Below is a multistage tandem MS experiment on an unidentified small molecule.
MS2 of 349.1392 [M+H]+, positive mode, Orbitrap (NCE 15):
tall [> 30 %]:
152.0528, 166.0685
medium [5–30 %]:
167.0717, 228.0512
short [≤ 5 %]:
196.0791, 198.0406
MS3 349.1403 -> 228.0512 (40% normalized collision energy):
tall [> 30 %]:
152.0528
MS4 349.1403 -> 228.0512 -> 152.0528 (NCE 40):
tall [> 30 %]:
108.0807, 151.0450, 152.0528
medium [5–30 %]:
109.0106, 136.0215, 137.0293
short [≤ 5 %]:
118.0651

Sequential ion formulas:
C18H25N2OS2+ -(C8H11N)-> C10H14NOS2+ -(C2H4OS)-> C8H10NS+
1. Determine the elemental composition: C18H24N2OS2
2. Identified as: 4-{[({[4-(dimethylamino)phenyl]sulfanyl}methoxy)methyl]sulfanyl}-N,N-dimethylaniline
3. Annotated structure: c1cc(N(C)C)ccc1SCOCSc1ccc(N(C)C)cc1
